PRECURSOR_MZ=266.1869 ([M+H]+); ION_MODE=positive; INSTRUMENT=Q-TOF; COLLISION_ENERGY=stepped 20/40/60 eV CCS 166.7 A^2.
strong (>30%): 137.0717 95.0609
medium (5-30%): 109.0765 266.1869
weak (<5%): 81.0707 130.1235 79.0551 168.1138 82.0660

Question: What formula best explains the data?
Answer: C14H23N3O2
Question: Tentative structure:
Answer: CN(C(=O)CCc1ccn(C)n1)C1CCC(O)CC1
